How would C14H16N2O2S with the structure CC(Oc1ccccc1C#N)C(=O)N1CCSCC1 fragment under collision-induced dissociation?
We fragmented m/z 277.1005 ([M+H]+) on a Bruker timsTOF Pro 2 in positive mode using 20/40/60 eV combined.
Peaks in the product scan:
74.0061,11 | 91.0545,18 | 102.0365,48 | 104.0531,23 |
120.0449,23 | 130.0690,23 | 146.0605,100 | 277.1012,42
CCS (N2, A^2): 158.5
